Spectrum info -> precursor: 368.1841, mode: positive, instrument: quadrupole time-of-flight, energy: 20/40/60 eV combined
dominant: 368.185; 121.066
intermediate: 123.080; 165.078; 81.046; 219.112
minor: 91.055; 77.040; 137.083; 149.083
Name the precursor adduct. [M+H]+
What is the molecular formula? C18H21N7O2
Which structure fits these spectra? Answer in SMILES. COc1ccc(Cn2nnc(C(=O)NCc3cnc(C)nc3N)c2C)cc1
